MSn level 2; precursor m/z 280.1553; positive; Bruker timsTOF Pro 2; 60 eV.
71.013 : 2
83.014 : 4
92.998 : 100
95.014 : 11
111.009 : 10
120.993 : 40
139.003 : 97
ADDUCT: [M+H]+
FORMULA: C15H21NO4
FRAGMENTS: 139.003 C6H3O4+, 120.993 C6HO3+, 111.009 C5H3O3+, 95.014 C5H3O2+, 92.998 C5HO2+
SMILES: CCC(CC)C1CCN(C(=O)c2cc(C(=O)O)co2)C1
